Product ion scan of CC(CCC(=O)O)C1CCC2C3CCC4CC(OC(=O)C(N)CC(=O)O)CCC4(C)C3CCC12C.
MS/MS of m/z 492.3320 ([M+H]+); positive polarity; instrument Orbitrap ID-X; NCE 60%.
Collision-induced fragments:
major, > 30 %: m/z 135.1169 [C10H15+], 121.1012 [C9H13+], 107.0854 [C8H11+], 95.0854 [C7H11+], 88.0392 [C3H6NO2+], 81.0698 [C6H9+], 74.0235 [C2H4NO2+]
moderate, 5–30 %: m/z 163.1483 [C12H19+], 149.1326 [C11H17+], 134.0448 [C4H8NO4+], 133.1012 [C10H13+], 119.0855 [C9H11+], 116.0342 [C4H6NO3+], 109.1011 [C8H13+], 93.0698 [C7H9+], 83.0854 [C6H11+], 79.0541 [C6H7+], 67.0541 [C5H7+], 55.0542 [C4H7+], 46.0287 [CH4NO+]
